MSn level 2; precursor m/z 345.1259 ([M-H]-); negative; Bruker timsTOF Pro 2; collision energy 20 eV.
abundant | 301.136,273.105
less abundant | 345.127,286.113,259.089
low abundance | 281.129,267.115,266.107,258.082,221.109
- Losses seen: CO2 (carbon dioxide) to 301.136
- Top-ranked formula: C18H19FN2O4
- Please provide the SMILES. COc1cc(F)c(C=Cc2ncc(C(=O)O)c(C(C)C)n2)cc1OC
